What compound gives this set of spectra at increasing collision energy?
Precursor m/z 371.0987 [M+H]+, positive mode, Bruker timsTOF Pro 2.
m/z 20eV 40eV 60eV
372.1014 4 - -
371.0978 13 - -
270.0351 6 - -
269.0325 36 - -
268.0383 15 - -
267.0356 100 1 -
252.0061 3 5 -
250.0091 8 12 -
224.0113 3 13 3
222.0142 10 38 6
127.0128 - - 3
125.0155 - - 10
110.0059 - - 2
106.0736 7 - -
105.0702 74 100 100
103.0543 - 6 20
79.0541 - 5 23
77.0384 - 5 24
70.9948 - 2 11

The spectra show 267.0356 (C12H12ClN2OS+) as the strongest signal at low energy, with 105.0702 (C8H9+) taking its place at high energy.
Fragments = 267.0356 C12H12ClN2OS+; 250.0091 C12H9ClNOS+; 222.0142 C11H9ClNS+; 125.0155 C7H6Cl+; 105.0702 C8H9+; 103.0543 C8H7+; 79.0541 C6H7+; 77.0384 C6H5+
Formula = C20H19ClN2OS
Smiles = n1c(CC(=O)NC(C)c2ccccc2)csc1Cc1cccc(Cl)c1
